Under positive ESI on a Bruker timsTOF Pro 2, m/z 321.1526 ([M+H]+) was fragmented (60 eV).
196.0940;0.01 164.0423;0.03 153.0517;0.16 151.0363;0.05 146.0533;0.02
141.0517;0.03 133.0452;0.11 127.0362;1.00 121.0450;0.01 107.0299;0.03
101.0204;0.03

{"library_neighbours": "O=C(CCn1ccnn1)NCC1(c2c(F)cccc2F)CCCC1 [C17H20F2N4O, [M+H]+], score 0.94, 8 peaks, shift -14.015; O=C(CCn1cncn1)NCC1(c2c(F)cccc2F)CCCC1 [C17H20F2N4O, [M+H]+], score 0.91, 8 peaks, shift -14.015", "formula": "C16H18F2N4O", "precursor_ion": "C16H19F2N4O+", "groups": "amide, benzene ring, piperidine, aryl fluoride", "smiles": "O=C(CCn1ccnn1)N1CCCC(c2cc(F)ccc2F)C1"}
